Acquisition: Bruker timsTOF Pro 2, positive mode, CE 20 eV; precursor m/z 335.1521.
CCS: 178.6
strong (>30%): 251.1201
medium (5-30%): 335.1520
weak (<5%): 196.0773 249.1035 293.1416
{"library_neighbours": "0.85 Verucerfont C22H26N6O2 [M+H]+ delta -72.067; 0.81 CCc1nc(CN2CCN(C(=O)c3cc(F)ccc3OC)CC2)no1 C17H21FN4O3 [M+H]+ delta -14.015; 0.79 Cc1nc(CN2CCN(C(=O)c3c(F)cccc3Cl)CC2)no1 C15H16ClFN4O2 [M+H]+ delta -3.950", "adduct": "[M+H]+", "formula": "C16H19FN4O3", "fragments": "251.1201 C13H16FN2O2+, 196.0773 C10H11FNO2+", "groups": "amide, tertiary amine, benzene ring, piperazine, aryl fluoride", "smiles": "c1(CN2CCN(C(=O)COc3ccccc3F)CC2)noc(C)n1"}
